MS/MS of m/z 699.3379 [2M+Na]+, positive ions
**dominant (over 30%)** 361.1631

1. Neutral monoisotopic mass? 338.1743
2. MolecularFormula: C19H22N4O2
3. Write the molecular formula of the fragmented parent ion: C38H44N8NaO4+
4. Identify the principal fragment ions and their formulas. 361.1631 C19H22N4NaO2+
5. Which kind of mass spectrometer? Bruker timsTOF Pro 2
6. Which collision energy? 20/40/60 eV combined
7. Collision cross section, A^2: 280.8
